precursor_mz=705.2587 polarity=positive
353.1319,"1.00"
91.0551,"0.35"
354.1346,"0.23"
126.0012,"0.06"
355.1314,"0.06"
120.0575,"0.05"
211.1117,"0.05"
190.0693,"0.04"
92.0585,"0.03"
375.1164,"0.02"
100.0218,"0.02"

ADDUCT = [2M+H]+
NEUTRAL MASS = 352.1245
FORMULA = C20H20N2O2S
PRECURSOR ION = C40H41N4O4S2+
FRAGMENTS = 353.1319 C20H21N2O2S+, 211.1117 C15H15O+, 126.0012 C5H4NOS+, 91.0551 C7H7+
DIAGNOSTIC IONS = 91.0551 = benzyl/tropylium
GROUPS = amide; benzene ring; thiazole
SMILES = Cc1ncsc1C(=O)NCCc1ccc(OCc2ccccc2)cc1
INSTRUMENT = Bruker timsTOF Pro 2
COLLISION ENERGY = stepped 20/40/60 eV
CCS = 253.5
